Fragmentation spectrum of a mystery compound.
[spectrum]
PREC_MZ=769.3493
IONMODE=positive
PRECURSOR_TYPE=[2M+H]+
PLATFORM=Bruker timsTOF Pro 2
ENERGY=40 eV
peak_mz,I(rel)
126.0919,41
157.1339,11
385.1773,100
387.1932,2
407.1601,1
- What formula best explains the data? C19H21FN6O2
- Enter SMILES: CN(C(=O)Nc1ccn(-c2cccc(F)c2C#N)n1)C1CCN2CCOC1C2
